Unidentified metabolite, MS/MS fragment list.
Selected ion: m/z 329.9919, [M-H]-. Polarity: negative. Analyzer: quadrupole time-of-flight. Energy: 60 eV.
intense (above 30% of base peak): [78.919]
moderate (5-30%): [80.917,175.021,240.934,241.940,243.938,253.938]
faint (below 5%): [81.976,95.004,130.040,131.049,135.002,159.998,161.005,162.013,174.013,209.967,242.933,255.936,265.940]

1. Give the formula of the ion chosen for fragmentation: C11H13BrN3O2S-
2. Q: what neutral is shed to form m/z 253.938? C3H8O2
3. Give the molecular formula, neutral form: C11H14BrN3O2S
4. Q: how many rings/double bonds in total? 6
5. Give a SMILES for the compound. c1c(Br)c(C)nc2[nH]c(SCC(OC)OC)nc12
6. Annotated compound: 6-bromo-2-[(2,2-dimethoxyethyl)sulfanyl]-5-methyl-3H-imidazo[4,5-b]pyridine
